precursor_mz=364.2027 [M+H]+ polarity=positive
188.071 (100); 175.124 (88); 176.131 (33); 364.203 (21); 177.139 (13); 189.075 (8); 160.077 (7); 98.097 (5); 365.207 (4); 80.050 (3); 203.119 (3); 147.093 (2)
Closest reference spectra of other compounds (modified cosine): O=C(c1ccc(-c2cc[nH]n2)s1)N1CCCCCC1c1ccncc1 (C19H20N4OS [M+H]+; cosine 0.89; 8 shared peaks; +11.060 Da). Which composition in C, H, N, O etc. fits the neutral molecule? C22H25N3O2. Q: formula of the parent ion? C22H26N3O2+. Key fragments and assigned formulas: 188.071 C11H10NO2+, 177.139 C11H17N2+, 176.131 C11H16N2+, 175.124 C11H15N2+, 160.077 C10H10NO+. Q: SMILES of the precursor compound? c12cc(C(=O)N3CCCCCC3c3ccncc3)ccc1NC(=O)C2(C)C. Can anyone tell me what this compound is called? 3,3-dimethyl-5-[2-(pyridin-4-yl)azepane-1-carbonyl]-2,3-dihydro-1H-indol-2-one. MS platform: Bruker timsTOF Pro 2. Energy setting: 40 eV. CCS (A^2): 199.3.
